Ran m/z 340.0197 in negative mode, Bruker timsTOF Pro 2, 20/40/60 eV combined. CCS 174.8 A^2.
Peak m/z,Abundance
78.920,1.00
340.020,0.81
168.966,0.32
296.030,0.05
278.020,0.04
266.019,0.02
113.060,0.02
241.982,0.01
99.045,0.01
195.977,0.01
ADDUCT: [M-H]-
FORMULA: C14H16BrNO4
SMILES: Brc1cccc(CN(CC(=O)O)C(=O)C2CCCO2)c1
